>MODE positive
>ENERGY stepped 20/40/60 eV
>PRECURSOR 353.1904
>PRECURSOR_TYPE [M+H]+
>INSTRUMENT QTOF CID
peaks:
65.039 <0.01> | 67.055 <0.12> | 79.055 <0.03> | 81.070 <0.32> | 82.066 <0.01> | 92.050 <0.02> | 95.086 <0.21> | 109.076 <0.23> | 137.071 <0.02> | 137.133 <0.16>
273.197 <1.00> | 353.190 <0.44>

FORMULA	C18H28N2O3S
SMILES	CS(=O)(=O)C1(c2noc(C3CCCC4CCCCC43)n2)CCCC1
